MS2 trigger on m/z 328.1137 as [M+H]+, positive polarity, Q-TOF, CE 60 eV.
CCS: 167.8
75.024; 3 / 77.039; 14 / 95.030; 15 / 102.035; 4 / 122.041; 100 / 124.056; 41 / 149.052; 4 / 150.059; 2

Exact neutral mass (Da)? 327.1053. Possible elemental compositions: C9H22ClN7S2 (-0.7 ppm), C15H22NO3PS (+1.9 ppm), C19H15F2NO2 (-2.0 ppm), C14H18FN3O3S (+3.5 ppm); 58 CHNOPSFCl formulas within 10 ppm. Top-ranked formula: C14H18FN3O3S. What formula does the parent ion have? C14H19FN3O3S+. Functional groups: aniline nitrogen, sulfonamide, benzene ring, aryl fluoride. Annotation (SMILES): CC(C)(C)c1nc(CN(c2ccccc2F)S(C)(=O)=O)no1. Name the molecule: N-[(5-tert-butyl-1,2,4-oxadiazol-3-yl)methyl]-N-(2-fluorophenyl)methanesulfonamide.
